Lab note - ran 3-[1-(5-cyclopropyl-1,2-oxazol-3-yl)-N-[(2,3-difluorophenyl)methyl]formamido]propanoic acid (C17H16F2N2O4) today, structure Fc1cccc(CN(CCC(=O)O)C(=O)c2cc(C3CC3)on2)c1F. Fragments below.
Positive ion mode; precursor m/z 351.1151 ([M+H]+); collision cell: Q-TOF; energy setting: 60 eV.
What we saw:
77.0391;3
101.0205;14
107.0302;9
127.0364;100
136.0402;5
CCS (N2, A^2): 177.3
